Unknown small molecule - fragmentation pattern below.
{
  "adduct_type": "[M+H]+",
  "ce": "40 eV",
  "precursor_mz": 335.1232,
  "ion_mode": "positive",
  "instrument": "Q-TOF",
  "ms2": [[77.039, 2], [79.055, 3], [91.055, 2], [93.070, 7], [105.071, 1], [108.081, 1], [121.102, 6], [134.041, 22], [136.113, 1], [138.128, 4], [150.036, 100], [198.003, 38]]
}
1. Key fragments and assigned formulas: 198.003 C8H5FNO2S+; 138.128 C9H16N+; 134.041 C8H5FN+; 93.070 C7H9+; 79.055 C6H7+
2. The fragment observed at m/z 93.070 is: C7H9+
3. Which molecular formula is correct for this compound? C17H19FN2O2S
4. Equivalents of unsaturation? 9
5. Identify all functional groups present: sulfonamide, benzene ring, indole, aryl fluoride
6. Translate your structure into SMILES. O=S(=O)(c1c[nH]c2cccc(F)c12)N1CC2(CCC2)C1C1CC1
7. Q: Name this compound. 3-({1-cyclopropyl-2-azaspiro[3.3]heptan-2-yl}sulfonyl)-4-fluoro-1H-indole
